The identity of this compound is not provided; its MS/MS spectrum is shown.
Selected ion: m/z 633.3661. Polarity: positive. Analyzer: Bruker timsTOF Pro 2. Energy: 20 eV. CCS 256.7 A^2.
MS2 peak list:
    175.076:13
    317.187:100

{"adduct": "[2M+H]+", "neutral_mass": "316.1787", "precursor_ion": "C36H49N4O6+", "fragments": "317.187 C18H25N2O3+, 175.076 C11H11O2+", "formula": "C18H24N2O3", "rdbe": "8", "groups": "amide; lactam; methoxy; benzene ring", "smiles": "COc1ccc(C(=O)NC2CCC(=O)NC2(C)C)cc1C1CC1"}
